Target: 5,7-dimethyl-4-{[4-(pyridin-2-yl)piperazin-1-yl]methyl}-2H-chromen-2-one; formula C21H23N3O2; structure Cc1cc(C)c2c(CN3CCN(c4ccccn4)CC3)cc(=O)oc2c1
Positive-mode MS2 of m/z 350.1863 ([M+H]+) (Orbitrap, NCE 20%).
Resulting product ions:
strong (>30%): 121.075 350.186
medium (5-30%): 230.117
weak (<5%): 147.091 202.123
